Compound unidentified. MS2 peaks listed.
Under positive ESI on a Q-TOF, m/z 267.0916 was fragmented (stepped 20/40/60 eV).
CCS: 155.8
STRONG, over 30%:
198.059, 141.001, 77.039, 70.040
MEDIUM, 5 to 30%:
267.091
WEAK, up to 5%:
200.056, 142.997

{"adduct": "[M+H]+", "formula": "C11H14N4O2S", "smiles": "CC(Cn1cncn1)NS(=O)(=O)c1ccccc1", "name": "N-[1-(1H-1,2,4-triazol-1-yl)propan-2-yl]benzenesulfonamide"}
